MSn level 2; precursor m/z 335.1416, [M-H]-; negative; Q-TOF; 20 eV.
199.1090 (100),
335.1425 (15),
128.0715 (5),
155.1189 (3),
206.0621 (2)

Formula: C17H21FN2O4
Smiles: CN(CC(=O)N1CCCC(C(=O)O)C1)C(=O)Cc1cccc(F)c1
Name: 1-{2-[2-(3-fluorophenyl)-N-methylacetamido]acetyl}piperidine-3-carboxylic acid
